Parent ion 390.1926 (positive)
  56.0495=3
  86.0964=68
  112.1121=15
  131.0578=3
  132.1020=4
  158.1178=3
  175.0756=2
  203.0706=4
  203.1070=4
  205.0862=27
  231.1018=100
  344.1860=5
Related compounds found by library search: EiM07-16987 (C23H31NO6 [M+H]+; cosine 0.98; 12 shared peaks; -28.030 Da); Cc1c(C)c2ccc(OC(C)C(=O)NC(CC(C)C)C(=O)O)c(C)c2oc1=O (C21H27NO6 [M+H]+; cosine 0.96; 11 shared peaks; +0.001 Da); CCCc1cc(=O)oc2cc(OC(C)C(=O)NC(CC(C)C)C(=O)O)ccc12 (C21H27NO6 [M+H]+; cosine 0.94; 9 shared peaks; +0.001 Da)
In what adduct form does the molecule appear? [M+H]+
Formula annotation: C21H27NO6
Class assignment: Organic acids and derivatives / Carboxylic acids and derivatives
What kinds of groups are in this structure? carboxylic acid, amide, benzene ring
Report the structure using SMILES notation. CCc1cc(=O)oc2c(C)c(OC(C)C(=O)NC(CC(C)C)C(=O)O)ccc12
Identify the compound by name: EiM07-16861
MS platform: Orbitrap ID-X
Which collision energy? 30% (normalized)
